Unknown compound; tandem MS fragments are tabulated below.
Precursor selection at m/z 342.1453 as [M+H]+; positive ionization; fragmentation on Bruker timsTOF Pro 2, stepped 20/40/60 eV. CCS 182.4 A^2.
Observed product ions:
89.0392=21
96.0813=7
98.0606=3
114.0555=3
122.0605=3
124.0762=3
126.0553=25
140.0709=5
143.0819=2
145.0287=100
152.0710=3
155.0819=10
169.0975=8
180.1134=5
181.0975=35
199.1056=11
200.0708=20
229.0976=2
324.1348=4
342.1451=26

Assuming [M+H]+, subtracting the adduct gives 342.1453 - 1.0073 = 341.1380 Da for the neutral.
Got 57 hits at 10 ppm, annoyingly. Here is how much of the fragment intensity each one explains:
C11H19N9O2S -0.6 ppm, 92%
C18H19N3O4 +1.4 ppm, 96%
C12H20N7O3P +4.4 ppm, 96%
C11H16FN9O3 +5.9 ppm, 99%
Rather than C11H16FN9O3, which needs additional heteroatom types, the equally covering C18H19N3O4 is selected (+1.4 ppm, RDBE 11).
What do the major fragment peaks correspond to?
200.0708 C12H10NO2+, loss of C6H10N2O2
181.0975 C9H13N2O2+, loss of C9H7NO2
145.0287 C9H5O2+, loss of C9H15N3O2
126.0553 C6H8NO2+, loss of C12H12N2O2
89.0392 C7H5+, loss of C11H15N3O4
What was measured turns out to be CNC(=O)C1CC(=O)N(C2CN(C(=O)c3cc4ccccc4o3)C2)C1, i.e. C18H19N3O4.
